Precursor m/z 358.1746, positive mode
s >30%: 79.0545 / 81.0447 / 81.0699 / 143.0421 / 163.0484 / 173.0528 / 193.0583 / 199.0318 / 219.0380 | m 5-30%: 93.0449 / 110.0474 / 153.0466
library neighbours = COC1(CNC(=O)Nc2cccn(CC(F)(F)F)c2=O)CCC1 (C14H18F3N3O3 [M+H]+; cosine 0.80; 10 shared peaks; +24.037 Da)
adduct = [M+H]+
formula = C17H22F3N3O2
smiles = FC(F)(F)Cn1cccc(NC(=O)N2CC3(CCC3)C2C(C)C)c1=O
instrument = Bruker timsTOF Pro 2
collision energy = 60 eV
ccs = 182.1
